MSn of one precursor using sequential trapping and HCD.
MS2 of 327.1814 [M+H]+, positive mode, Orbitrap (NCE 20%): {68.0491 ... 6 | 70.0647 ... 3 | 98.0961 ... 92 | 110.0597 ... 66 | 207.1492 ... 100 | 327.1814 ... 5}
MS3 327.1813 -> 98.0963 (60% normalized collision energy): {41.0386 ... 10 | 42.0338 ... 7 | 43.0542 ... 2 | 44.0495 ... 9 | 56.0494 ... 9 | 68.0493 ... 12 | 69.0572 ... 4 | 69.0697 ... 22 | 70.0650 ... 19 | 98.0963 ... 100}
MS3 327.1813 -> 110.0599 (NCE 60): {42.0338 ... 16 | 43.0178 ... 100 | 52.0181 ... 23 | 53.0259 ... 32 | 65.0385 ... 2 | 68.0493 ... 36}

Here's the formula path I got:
C18H23N4O2+ -(C12H11N3O2)-> C6H12N+
C18H23N4O2+ -(C12H15N3O)-> C6H8NO+
Which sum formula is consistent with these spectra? C18H22N4O2. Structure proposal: Cc1noc(C)c1CN1CCC(COc2cc(C#N)ccn2)CC1.
